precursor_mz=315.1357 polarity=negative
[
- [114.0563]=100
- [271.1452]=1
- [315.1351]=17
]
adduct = [M-H]-
candidate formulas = C17H20N2O4 (+2.1 ppm), C15H25O5P (-3.1 ppm), C8H19F3N8S (+7.7 ppm), C17H21ClN4 (-7.9 ppm), C14H24N2O4S (-8.5 ppm); 46 CHNOPSFCl formulas within 10 ppm
formula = C17H20N2O4
precursor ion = C17H19N2O4-
smiles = O=C(O)C1CCCN1C(=O)Cc1ccc(N2CCCC2=O)cc1
instrument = Bruker timsTOF Pro 2
collision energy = 20 eV
